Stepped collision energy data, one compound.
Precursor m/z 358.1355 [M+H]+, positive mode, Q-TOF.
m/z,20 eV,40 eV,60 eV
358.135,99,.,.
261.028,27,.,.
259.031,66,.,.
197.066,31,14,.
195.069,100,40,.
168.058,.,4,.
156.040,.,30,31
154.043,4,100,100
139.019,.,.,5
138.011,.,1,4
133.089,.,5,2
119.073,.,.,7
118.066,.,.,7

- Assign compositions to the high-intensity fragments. 259.031 C10H12ClN2O2S+; 195.069 C10H12ClN2+
- From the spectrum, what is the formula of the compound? C16H24ClN3O2S
- What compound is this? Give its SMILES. C1CN(c2ccc(Cl)cc2)CCN1S(=O)(=O)N1CCC(C)CC1
